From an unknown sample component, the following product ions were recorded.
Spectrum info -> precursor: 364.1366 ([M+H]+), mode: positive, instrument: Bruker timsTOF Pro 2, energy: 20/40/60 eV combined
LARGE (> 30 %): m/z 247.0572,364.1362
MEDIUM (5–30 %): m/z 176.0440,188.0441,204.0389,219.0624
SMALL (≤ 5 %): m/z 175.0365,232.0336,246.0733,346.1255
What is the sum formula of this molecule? C19H19F2NO4
Which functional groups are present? amide, alcohol, methoxy, benzene ring, aryl fluoride
Name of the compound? 2',3-difluoro-N-[3-(hydroxymethyl)oxolan-3-yl]-4'-methoxy-[1,1'-biphenyl]-4-carboxamide
Write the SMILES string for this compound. c1cc(-c2ccc(C(=O)NC3(CO)CCOC3)c(F)c2)c(F)cc1OC
